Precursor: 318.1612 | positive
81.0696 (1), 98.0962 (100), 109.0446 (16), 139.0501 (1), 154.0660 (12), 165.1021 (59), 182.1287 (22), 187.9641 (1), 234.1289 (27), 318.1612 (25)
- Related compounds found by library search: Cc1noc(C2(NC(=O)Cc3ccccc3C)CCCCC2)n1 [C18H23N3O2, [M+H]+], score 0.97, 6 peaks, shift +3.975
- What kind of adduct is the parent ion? [M+H]+
- Which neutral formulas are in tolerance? C17H20FN3O2 (-0.1 ppm), C9H24FN5O4S (+2.0 ppm), C19H24ClNO (-2.3 ppm); 15 CHNOPSFCl formulas within 5 ppm
- Proposed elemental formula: C17H20FN3O2
- What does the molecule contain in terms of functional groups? amide, benzene ring, aryl fluoride
- 2D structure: Cc1noc(C2(NC(=O)Cc3ccc(F)cc3)CCCCC2)n1
- MS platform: Orbitrap ID-X
- CE: NCE 20%
